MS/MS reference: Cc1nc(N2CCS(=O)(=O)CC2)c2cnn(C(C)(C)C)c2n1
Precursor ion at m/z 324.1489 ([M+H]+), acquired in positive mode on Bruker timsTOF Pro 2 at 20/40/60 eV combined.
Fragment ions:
133.052:11[C6H5N4+] 149.075:13 162.078:6[C7H8N5+] 174.078:10[C8H8N5+] 176.094:9[C8H10N5+] 204.125:4[C10H14N5+] 268.088:100[C10H14N5O2S+] 324.150:47[C14H22N5O2S+]
